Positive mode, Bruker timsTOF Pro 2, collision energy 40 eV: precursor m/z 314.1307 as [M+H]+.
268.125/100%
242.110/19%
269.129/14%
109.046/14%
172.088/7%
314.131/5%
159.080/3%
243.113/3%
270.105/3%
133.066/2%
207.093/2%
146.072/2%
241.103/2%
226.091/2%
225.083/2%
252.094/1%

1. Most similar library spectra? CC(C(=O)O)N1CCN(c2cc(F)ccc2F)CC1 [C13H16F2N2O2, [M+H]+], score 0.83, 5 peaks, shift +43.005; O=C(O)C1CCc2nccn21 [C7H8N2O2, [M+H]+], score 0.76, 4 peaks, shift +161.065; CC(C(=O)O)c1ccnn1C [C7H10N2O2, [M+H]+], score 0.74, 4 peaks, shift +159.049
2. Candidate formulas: C14H17F2N3O3 (-1.2 ppm), C17H16FN3O2 (+2.5 ppm), C12H16F5N3O (+6.6 ppm); 36 CHNOPSFCl formulas within 10 ppm
3. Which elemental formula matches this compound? C17H16FN3O2
4. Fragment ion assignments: 268.125 C16H15FN3+, 242.110 C14H13FN3+, 109.046 C7H6F+
5. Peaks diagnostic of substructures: 109.046 = fluorobenzyl
6. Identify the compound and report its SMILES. CC(O)C(=O)Nc1ccc2[nH]c(Cc3ccccc3F)nc2c1
